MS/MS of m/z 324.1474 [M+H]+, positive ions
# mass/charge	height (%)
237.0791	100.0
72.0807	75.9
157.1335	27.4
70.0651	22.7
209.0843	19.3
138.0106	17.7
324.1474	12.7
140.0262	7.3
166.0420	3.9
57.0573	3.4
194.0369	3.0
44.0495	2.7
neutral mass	323.1401
formula	C16H22ClN3O2
fragments	237.0791 C12H14ClN2O+, 209.0843 C11H14ClN2+, 157.1335 C8H17N2O+, 72.0807 C4H10N+, 70.0651 C4H8N+
diagnostic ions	70.0651 = pyrrolinium (proline/pyrrolidine immonium)
groups	amide; lactam; tertiary amine; benzene ring; aryl chloride
smiles	CC(C)NC(=O)CN(C)C1CCN(c2ccccc2Cl)C1=O
name	2-{[1-(2-chlorophenyl)-2-oxopyrrolidin-3-yl](methyl)amino}-N-(propan-2-yl)acetamide
instrument	Orbitrap ID-X
collision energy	merged NCE 20/30/60
